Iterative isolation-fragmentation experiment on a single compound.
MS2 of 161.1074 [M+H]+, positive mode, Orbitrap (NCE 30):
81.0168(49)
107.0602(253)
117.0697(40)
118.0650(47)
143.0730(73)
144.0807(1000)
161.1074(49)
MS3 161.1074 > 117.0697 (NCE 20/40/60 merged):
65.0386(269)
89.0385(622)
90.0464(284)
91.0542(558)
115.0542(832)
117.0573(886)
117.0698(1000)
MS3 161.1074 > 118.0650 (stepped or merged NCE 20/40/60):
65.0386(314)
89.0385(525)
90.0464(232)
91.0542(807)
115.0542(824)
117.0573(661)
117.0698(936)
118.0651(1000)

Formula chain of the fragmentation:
C10H13N2+ -(CH4N2)-> C9H9+
C10H13N2+ -(C2H5N)-> C8H8N+
- Formula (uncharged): C10H12N2
- Class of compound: Amines
- Which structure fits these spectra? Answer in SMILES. c1ncccc1C1CC=CCN1
- What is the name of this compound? Anatabine
- Which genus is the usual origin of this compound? Nicotiana
